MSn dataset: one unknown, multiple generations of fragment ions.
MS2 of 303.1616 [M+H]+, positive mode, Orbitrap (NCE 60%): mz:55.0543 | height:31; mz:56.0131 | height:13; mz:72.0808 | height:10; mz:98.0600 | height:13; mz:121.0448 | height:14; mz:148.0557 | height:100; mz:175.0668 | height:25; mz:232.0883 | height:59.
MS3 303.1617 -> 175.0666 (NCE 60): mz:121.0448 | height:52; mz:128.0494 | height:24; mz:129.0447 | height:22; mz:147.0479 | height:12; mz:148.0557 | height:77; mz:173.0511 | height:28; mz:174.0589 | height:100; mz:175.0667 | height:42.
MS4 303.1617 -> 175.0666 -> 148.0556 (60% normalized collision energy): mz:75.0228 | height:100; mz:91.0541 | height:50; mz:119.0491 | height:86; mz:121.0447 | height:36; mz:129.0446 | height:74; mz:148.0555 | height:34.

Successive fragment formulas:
C16H20FN4O+ -(C6H12N2O)-> C10H8FN2+ -(CHN)-> C9H7FN+
So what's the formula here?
C16H19FN4O
Can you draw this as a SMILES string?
Cc1nccn1-c1ccc(F)cc1CNC(=O)N1CCCC1
